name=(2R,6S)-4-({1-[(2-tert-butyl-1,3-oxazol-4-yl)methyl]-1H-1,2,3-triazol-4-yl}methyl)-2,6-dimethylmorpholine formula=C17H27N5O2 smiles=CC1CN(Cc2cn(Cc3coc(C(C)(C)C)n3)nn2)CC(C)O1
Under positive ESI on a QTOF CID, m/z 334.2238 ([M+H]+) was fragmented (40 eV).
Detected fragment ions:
82.0289	560	C4H4NO+
83.0607	144
109.0402	127
110.0966	156	C7H12N+
128.1072	582	C7H14NO+
135.0555	999
138.0918	513	C8H12NO+
191.1183	255
CCS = 191.8
